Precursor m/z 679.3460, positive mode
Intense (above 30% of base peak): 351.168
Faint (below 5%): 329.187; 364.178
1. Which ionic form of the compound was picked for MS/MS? [2M+Na]+
2. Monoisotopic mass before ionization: 328.1787
3. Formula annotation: C19H24N2O3
4. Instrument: Bruker timsTOF Pro 2
5. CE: 20/40/60 eV combined
6. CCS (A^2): 256.7
